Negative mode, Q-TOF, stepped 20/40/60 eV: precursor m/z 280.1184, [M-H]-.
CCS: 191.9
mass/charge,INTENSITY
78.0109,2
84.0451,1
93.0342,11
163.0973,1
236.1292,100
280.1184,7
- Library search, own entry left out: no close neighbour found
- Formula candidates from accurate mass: C8H20N5O4P (+1.4 ppm), C14H19NO5 (-2.3 ppm), C12H24FNOS2 (-9.5 ppm); 17 CHNOPSFCl formulas within 10 ppm
- What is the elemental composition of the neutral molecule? C14H19NO5
- Annotated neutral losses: CO2 (carbon dioxide) to 236.1292
- Which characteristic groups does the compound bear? carboxylic acid, amide, furan
- Structure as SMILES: CCc1oc(C(=O)N2CCOCCC2C)cc1C(=O)O
- Common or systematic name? 2-ethyl-5-(5-methyl-1,4-oxazepane-4-carbonyl)furan-3-carboxylic acid
